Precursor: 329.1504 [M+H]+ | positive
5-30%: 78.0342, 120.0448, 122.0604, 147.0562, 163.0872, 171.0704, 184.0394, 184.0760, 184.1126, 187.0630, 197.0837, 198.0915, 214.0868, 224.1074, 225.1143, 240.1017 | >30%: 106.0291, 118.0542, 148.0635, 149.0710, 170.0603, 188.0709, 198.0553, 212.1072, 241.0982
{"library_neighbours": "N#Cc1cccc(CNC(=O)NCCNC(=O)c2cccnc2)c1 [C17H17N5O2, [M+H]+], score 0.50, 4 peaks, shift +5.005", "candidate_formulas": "C18H20N2O4 (+2.5 ppm), C10H24N4O6S (+4.5 ppm), C9H25N6O3PS (-4.6 ppm), C12H29N2O2PS2 (+7.1 ppm), C11H17FN8O3 (+7.2 ppm); 51 CHNOPSFCl formulas within 10 ppm", "formula": "C18H20N2O4", "fragments": "149.0710 C8H9N2O+, 148.0635 C8H8N2O+, 106.0291 C6H4NO+", "smiles": "CC(C)c1ccccc1OCCNC(=O)c1ccc(C(=O)O)nc1", "instrument": "Bruker timsTOF Pro 2", "collision_energy": "40 eV", "ccs": "179.6"}
